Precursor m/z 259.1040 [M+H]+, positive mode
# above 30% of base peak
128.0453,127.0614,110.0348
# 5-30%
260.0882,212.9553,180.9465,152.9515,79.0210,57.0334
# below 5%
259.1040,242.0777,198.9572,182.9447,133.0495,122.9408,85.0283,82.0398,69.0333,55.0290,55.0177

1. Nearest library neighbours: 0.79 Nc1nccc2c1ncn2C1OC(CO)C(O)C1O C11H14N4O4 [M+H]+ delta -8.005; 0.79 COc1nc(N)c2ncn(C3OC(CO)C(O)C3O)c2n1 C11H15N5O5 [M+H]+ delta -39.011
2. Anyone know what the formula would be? C9H14N4O5
3. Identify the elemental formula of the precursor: C9H15N4O5+
4. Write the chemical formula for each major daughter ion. 242.0777 C9H12N3O5+; 133.0495 C5H9O4+; 127.0614 C4H7N4O+; 110.0348 C4H4N3O+; 82.0398 C3H4N3+; 57.0334 C3H5O+; 55.0177 C3H3O+
5. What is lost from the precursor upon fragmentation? H3N (ammonia) to 242.0777; C5H8O4 (an anhydropentose) to 127.0614
6. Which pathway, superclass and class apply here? Carbohydrates; Nucleosides
7. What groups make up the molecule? amide, alcohol, imidazole
8. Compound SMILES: NC(=O)c1ncn(C2OC(CO)C(O)C2O)c1N
9. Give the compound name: Acadesine
10. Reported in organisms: Neurospora crassa
11. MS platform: Orbitrap ID-X
12. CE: merged NCE 15/20/60
